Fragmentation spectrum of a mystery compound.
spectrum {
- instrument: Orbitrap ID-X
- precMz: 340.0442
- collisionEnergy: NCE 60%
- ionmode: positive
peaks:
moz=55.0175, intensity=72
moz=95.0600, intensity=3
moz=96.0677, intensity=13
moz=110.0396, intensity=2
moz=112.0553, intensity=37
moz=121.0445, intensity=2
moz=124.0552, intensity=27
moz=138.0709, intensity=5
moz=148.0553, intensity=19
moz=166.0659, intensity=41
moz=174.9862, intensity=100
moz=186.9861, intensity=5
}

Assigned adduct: [M+H]+. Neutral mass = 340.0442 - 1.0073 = 339.0369 Da.
Allowing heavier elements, C14H15BrFN3O fits at -3.9 ppm (RDBE 8).
Consistent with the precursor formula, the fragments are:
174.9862 C5H8BrN2+, loss of C9H8FNO
166.0659 C9H9FNO+, loss of C5H7BrN2
148.0553 C9H7FN+, loss of C5H9BrN2O
124.0552 C7H7FN+, loss of C7H9BrN2O
112.0553 C6H7FN+, loss of C8H9BrN2O
96.0677 C5H8N2+, loss of C9H8BrFNO
55.0175 C3H3O+, loss of C11H13BrFN3
Bond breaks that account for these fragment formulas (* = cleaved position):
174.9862 *n1nc(C)c(Br)c1C
166.0659 *CCC(=O)Nc1ccc(F)cc1
112.0553 *Nc1ccc(F)cc1
96.0677 *c1c(C)nn(*)c1C
Note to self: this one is Cc1nn(CCC(=O)Nc2ccc(F)cc2)c(C)c1Br, C14H15BrFN3O.
